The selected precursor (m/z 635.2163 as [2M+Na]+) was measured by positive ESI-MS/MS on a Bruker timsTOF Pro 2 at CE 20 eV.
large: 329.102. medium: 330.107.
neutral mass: 306.1128
formula: C14H15FN4O3
rdbe: 9
